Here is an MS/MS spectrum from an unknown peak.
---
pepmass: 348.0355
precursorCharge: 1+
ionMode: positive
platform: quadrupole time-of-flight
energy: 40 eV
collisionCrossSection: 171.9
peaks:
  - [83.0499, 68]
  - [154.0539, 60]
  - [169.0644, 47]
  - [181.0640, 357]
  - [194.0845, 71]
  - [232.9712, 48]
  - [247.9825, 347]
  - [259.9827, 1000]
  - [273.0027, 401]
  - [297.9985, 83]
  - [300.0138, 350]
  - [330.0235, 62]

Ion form [M+H]+; neutral M computed as 348.0355 - 1.0073 = 347.0282.
Elemental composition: C15H14BrN3O2, +3.7 ppm, RDBE 10.
Observed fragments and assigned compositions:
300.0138 C14H11BrN3+, loss of CH4O2
297.9985 C14H9BrN3+, loss of CH6O2
273.0027 C13H10BrN2+, loss of C2H5NO2
259.9827 C11H7BrN3+, loss of C4H8O2
247.9825 C10H7BrN3+, loss of C5H8O2
Name: 8-bromo-4-{[(3-hydroxyoxolan-3-yl)methyl]amino}quinoline-3-carbonitrile; Formula: C15H14BrN3O2; SMILES: N#Cc1cnc2c(Br)cccc2c1NCC1(O)CCOC1
